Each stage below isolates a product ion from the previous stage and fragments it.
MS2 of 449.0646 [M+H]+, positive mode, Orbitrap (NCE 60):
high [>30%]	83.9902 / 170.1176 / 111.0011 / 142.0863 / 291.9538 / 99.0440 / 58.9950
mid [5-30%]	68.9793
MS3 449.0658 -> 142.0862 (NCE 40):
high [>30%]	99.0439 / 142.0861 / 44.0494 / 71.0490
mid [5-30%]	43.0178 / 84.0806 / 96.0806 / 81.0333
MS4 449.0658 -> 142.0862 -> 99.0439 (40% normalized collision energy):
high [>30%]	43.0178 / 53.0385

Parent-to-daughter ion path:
C19H22BrN4O2S+ -(C12H10BrN3S)-> C7H12NO2+ -(C2H5N)-> C5H7O2+
{"formula": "C19H21BrN4O2S", "smiles": "CCOC(=O)C1CCCN(Cc2cn3c(-c4ccc(Br)cc4)nnc3s2)C1"}
